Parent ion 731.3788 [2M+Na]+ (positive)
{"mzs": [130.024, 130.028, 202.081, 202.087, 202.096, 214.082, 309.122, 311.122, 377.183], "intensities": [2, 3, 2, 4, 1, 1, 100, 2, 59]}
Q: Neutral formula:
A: C21H26N2O3
Q: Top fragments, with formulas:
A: 377.183 C21H26N2NaO3+; 309.122 C16H18N2NaO3+; 202.087 C12H12NO2+
Q: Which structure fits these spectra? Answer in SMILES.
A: CC(OCc1ccccc1)C(=O)NCc1cccnc1OC1CCCC1
Q: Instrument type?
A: Bruker timsTOF Pro 2
Q: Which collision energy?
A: 60 eV
Q: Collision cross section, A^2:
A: 276.2
